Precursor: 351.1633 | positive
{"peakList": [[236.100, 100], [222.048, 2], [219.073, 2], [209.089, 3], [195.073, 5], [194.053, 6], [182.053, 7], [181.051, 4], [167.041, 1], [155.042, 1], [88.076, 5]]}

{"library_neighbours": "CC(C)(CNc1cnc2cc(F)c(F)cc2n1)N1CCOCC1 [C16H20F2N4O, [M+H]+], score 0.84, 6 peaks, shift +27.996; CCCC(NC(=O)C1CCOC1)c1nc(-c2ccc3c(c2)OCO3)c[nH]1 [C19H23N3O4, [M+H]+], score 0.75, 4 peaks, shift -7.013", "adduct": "[M+H]+", "formula": "C17H20F2N4O2", "smiles": "CC(C)C(Nc1cnc2cc(F)c(F)cc2n1)C(=O)N1CCOCC1", "instrument": "Bruker timsTOF Pro 2", "collision_energy": "40 eV", "ccs": "181.3"}
